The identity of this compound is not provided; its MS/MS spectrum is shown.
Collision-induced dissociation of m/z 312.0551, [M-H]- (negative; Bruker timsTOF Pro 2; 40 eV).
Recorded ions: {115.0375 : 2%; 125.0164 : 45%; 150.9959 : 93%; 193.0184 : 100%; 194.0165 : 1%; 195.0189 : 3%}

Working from [M-H]-: M = 312.0551 + 1.0073 = 313.0624 Da.
Mass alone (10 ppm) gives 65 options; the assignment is C16H12ClN3O2, error +1.8 ppm, RDBE 12.
Assigned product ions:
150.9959 C8H4ClO-, loss of C8H7N3O
125.0164 C7H6Cl-, loss of C9H5N3O2
Here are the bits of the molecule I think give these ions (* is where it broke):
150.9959 *C(=O)Cc1ccc(Cl)cc1
125.0164 *Cc1ccc(Cl)cc1
Answer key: 2-(4-chlorophenyl)-N-(4-phenyl-1,2,5-oxadiazol-3-yl)acetamide (C16H12ClN3O2); SMILES O=C(Cc1ccc(Cl)cc1)Nc1nonc1-c1ccccc1
